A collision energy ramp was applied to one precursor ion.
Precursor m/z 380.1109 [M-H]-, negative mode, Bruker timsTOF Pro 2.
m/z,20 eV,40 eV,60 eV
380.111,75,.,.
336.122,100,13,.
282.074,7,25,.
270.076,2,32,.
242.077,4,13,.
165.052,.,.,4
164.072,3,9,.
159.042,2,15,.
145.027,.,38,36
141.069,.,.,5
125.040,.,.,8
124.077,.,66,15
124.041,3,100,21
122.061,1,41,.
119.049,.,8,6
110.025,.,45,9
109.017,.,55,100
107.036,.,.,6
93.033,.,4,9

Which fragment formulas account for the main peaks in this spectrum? 336.122 C18H17F3NO2-, 159.042 C8H6F3-, 145.027 C7H4F3-, 124.077 C7H10NO-, 124.041 C6H6NO2-, 122.061 C7H8NO-. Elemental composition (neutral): C19H18F3NO4. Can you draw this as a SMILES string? C1(c2ccccc2C(F)(F)F)CC1C(=O)N(C)Cc1cc(C(=O)O)c(C)o1.
